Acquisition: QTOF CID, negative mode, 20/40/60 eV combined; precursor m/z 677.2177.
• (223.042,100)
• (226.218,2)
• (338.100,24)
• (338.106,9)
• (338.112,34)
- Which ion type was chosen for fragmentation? [2M-H]-
- Determine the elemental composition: C16H21NO5S
- Give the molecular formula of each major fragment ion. 338.106 C16H20NO5S-; 223.042 C11H11O3S-
- Equivalents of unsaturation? 7
- Structure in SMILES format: O=C(O)C1CCCN1C(=O)CS(=O)(=O)CCCc1ccccc1
